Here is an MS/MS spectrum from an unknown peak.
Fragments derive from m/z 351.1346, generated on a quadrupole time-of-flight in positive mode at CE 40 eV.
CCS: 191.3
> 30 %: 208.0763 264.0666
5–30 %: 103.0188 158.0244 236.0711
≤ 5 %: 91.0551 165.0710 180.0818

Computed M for [M+H]+: 351.1346 - 1.0073 = 350.1273
We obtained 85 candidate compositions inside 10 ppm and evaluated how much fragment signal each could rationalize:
C13H18N8O2S -0.1 ppm, 100%
C20H18N2O4 +1.9 ppm, 100%
C18H20F2N2OS +2.5 ppm, 89%
C10H16F2N8O4 +3.0 ppm, 92%
C14H19N6O3P +4.9 ppm, 100%
Tied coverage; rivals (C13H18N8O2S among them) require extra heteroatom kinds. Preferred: C20H18N2O4, +1.9 ppm, RDBE 13.
Fragment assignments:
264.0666 C16H10NO3+, loss of morpholine (C4H9NO)
236.0711 C15H10NO2+, loss of C5H9NO2
208.0763 C14H10NO+, loss of C6H9NO3
180.0818 C13H10N+, loss of C7H9NO4
158.0244 C9H4NO2+, loss of C11H15NO2
103.0188 C7H3O+, loss of C13H16N2O3
91.0551 C7H7+, loss of C13H12N2O4; benzyl/tropylium
Final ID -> O=C(c1ccc2c(c1)C(=O)N(Cc1ccccc1)C2=O)N1CCOCC1 | C20H18N2O4
